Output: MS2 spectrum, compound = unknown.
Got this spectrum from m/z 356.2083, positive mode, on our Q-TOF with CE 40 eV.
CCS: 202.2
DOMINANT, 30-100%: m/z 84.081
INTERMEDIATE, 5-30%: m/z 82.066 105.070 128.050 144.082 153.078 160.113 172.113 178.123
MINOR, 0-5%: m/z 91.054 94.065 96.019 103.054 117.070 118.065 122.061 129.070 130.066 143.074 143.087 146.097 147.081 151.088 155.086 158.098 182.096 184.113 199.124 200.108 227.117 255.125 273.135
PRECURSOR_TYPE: [M+H]+
Which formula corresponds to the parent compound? C19H25N5O2
Structure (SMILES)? CC1CN(C(=O)c2cn(C3CCNCC3)nn2)CC(c2ccccc2)O1
